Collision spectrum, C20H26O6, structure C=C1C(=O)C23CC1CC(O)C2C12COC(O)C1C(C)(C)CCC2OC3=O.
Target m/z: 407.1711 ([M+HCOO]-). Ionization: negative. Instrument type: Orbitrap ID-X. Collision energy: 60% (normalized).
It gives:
269.154 | 5 <C18H21O2->
257.154 | 25 <C17H21O2->
229.159 | 2 <C16H21O->
44.998 | 100 <CHO2->
